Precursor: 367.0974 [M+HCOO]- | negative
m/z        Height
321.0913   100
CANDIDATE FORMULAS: C15H15F5O2 (-0.1 ppm), C15H18N2O4S (+1.5 ppm), C14H20ClFO5 (+2.7 ppm), C10H13F3N6O3 (-2.9 ppm), C16H11FN6O (+4.2 ppm); 37 CHNOPSFCl formulas within 5 ppm
FORMULA: C15H18N2O4S
SMILES: CCCC(=O)Nc1ccc(S(=O)(=O)NCc2ccco2)cc1
INSTRUMENT: Orbitrap ID-X
COLLISION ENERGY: NCE 20%
